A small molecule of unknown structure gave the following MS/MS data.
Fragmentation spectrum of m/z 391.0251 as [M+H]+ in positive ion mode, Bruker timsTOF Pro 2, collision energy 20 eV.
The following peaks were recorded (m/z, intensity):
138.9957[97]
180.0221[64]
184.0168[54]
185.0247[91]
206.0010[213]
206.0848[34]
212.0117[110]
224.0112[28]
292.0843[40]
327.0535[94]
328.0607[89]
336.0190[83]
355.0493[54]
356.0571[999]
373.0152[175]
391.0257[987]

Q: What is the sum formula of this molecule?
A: C18H12Cl2N2O4
Q: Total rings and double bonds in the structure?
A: 13
Q: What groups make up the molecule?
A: amide; benzene ring; aryl chloride
Q: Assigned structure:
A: O=C(Nc1cc2c(cc1Cl)OCCO2)c1cc(-c2cccc(Cl)c2)on1
